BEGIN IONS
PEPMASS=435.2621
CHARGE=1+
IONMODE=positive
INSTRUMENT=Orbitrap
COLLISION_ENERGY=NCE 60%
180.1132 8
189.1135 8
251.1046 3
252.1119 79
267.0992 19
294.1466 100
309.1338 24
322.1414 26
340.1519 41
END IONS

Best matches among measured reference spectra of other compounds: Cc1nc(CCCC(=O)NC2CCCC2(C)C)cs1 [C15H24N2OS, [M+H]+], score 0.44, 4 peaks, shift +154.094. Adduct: [M+H]+. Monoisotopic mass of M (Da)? 434.2543. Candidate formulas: C23H30N8O (+1.3 ppm), C23H38F3O2P (-3.1 ppm), C15H34F4N8S (-3.5 ppm), C20H36F2N4O2S (+4.9 ppm); 38 CHNOPSFCl formulas within 5 ppm. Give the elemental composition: C23H30N8O. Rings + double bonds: 13. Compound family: Organoheterocyclic compounds > Diazinanes > Piperazines. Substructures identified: amide, secondary amine, pyridine, piperazine, pyrimidine. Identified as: Ribociclib. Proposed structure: CN(C)C(=O)c1cc2cnc(Nc3ccc(N4CCNCC4)cn3)nc2n1C1CCCC1.
